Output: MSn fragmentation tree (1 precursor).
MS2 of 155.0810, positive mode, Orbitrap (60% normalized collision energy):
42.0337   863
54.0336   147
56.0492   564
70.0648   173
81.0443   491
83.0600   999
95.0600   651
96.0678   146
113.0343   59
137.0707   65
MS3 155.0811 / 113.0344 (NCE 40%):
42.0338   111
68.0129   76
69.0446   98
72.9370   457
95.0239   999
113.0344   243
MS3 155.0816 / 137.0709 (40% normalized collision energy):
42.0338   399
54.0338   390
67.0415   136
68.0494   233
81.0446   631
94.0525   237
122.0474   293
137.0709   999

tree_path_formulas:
C7H11N2O2+, minus C3H6 gives C4H5N2O2+
C7H11N2O2+, minus H2O gives C7H9N2O+
{"adduct": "[M+H]+", "formula": "C7H10N2O2", "smiles": "CCc1c(C(=O)O)cnn1C"}
